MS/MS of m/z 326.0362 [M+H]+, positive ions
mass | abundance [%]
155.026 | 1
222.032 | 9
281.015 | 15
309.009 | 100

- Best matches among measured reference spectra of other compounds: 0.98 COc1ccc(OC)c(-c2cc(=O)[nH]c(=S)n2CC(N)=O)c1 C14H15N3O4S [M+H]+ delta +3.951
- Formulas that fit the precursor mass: C7H11ClF3N3O6 (+0.2 ppm), C13H12ClN3O3S (+0.4 ppm), C11H5F6N3O2 (+1.0 ppm), C9H2F3N9O2 (+1.7 ppm), C9H10F6NO3P (-4.1 ppm); 49 CHNOPSFCl formulas within 5 ppm
- Molecular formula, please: C13H12ClN3O3S
- What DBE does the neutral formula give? 9
- Chemical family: Organoheterocyclic compounds > Diazines > Pyrimidines and pyrimidine derivatives
- What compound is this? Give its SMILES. COc1ccc(Cl)cc1-c1cc(=O)[nH]c(=S)n1CC(N)=O
- Which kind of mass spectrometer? Orbitrap ID-X
- Which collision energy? NCE 20%
